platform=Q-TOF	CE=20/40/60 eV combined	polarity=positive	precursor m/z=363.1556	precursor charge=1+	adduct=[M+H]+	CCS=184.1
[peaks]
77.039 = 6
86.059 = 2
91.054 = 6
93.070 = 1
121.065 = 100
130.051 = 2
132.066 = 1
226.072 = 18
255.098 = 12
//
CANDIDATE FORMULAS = C18H22N2O6 (+1.5 ppm), C11H20ClFN10O (-3.0 ppm), C17H27ClO6 (-3.6 ppm), C10H25F2N6O2PS (+4.9 ppm), C16H19FN6O3 (-5.4 ppm); 92 CHNOPSFCl formulas within 10 ppm
FORMULA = C18H22N2O6
FRAGMENTS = 255.098 C11H15N2O5+, 226.072 C10H12NO5+, 121.065 C8H9O+
SMILES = COc1ccc(CN2CC(C(=O)N3CCOC(C(=O)O)C3)CC2=O)cc1
